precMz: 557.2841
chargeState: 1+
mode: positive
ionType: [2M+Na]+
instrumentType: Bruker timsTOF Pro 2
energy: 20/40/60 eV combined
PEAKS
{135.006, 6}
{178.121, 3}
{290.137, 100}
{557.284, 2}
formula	C14H21NO4
smiles	C1CCC2(CC1)CN(C(=O)C1CC1C(=O)O)CCO2
